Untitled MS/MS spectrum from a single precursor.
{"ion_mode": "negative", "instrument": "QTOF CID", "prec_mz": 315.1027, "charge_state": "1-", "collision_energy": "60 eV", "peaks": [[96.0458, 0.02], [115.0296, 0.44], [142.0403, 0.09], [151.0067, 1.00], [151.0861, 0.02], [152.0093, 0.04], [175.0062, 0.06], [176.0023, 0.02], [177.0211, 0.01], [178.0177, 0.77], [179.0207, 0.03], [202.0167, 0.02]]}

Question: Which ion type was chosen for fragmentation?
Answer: [M-H]-
Question: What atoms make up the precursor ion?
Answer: C16H16ClN4O-
Question: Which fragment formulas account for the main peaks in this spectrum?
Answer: 178.0177 C8H5ClN3-, 175.0062 C9H4ClN2-, 142.0403 C8H4N3-
Question: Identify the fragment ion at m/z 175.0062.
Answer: C9H4ClN2-
Question: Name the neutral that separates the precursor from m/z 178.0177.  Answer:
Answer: C8H11NO
Question: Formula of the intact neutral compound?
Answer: C16H17ClN4O
Question: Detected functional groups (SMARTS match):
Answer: aniline nitrogen, benzene ring, aryl chloride
Question: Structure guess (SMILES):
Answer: CCc1noc(CC)c1CNc1cnc2cc(Cl)ccc2n1
